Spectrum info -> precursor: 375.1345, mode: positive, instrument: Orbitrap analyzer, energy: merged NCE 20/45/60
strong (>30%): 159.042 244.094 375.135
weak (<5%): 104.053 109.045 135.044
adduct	[M+H]+
formula	C17H21F3N2O2S
smiles	O=C(C1CN(Cc2ccccc2C(F)(F)F)CCO1)N1CCSCC1
